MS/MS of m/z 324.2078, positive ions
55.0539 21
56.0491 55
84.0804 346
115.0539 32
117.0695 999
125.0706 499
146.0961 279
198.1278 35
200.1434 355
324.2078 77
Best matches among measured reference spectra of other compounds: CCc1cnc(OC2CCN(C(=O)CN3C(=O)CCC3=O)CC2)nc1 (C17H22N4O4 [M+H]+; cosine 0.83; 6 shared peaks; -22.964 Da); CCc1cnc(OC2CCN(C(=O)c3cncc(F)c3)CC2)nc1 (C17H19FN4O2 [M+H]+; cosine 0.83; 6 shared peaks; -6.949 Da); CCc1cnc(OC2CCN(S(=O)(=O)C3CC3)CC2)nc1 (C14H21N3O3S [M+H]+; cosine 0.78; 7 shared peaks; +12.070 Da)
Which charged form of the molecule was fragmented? [M+H]+
State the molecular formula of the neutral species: C20H25N3O
Main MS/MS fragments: 200.1434 C14H18N+; 125.0706 C6H9N2O+; 117.0695 C9H9+
Telltale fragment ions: 84.0804 = tetrahydropyridinium (piperidine type)
Key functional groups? tertiary amine; benzene ring; piperidine; pyrimidine
Annotated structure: CCc1cnc(OC2CCN(C3Cc4ccccc4C3)CC2)nc1
Instrument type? Orbitrap ID-X
Which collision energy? 45% (normalized)
